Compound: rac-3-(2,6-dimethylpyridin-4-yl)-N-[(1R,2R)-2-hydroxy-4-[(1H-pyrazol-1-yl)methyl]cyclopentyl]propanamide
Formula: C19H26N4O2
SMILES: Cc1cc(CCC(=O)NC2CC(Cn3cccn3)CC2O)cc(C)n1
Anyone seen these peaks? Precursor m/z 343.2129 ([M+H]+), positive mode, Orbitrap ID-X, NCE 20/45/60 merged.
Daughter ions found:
m_z = [343.213, 134.096, 79.054, 69.044, 96.080, 162.091, 114.091, 325.202]
intensity = [100, 65, 30, 27, 26, 16, 12, 9]
assignment = ["C19H27N4O2+", "C9H12N+", "C6H7+", "C3H5N2+", "C6H10N+", "C10H12NO+", "C6H12NO+", "C19H25N4O+"]
